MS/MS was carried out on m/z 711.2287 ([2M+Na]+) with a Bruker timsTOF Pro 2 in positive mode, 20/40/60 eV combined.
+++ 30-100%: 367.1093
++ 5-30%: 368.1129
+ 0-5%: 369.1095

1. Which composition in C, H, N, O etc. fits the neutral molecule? C18H20N2O3S
